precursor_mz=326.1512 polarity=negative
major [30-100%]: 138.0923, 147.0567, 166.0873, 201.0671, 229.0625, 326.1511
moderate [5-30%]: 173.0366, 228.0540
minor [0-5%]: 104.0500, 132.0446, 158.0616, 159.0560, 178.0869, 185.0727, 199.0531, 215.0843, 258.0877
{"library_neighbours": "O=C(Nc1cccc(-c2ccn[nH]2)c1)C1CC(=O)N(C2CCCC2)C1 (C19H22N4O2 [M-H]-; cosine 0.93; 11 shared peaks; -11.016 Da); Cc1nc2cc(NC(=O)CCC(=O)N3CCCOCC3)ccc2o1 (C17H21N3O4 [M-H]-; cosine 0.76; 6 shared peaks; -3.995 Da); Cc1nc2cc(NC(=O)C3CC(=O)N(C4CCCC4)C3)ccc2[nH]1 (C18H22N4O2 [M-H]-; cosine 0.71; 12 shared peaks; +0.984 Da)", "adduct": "[M-H]-", "formula": "C18H21N3O3", "precursor_ion": "C18H20N3O3-", "groups": "amide, lactam, benzene ring", "name": "1-cyclopentyl-5-oxo-N-(3-oxo-2,3-dihydro-1H-isoindol-5-yl)pyrrolidine-3-carboxamide", "smiles": "C1CCC(N2CC(C(=O)Nc3ccc4c(c3)C(=O)NC4)CC2=O)C1", "instrument": "Bruker timsTOF Pro 2", "collision_energy": "40 eV", "ccs": "189.5"}
